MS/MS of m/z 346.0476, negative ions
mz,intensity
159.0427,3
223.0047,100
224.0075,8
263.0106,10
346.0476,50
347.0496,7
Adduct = [M-H]-
Candidate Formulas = C13H12F3N3O3S (-0.8 ppm), C10H11ClF5N5O (-6.8 ppm), C18H12ClF2NO2 (+7.0 ppm), C18H10ClN5O (-7.2 ppm); 107 CHNOPSFCl formulas within 10 ppm
Formula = C13H12F3N3O3S
Fragments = 223.0047 C8H6F3O2S-
Smiles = O=S(=O)(Nc1noc(C2CC2)n1)c1ccc(CC(F)(F)F)cc1
Name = N-(5-cyclopropyl-1,2,4-oxadiazol-3-yl)-4-(2,2,2-trifluoroethyl)benzene-1-sulfonamide
Instrument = Bruker timsTOF Pro 2
Collision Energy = 20 eV
Ccs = 176.1
